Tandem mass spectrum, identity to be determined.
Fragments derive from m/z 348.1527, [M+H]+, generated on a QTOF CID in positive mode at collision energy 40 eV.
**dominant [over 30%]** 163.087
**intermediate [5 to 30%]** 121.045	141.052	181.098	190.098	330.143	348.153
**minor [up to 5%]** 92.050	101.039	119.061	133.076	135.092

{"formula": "C18H19F2N3O2", "groups": "amide; aniline nitrogen; benzene ring; pyridine; morpholine; aryl fluoride", "smiles": "C(Cc1cc(F)ccc1F)NC(=O)c1cc(N2CCOCC2)ccn1"}
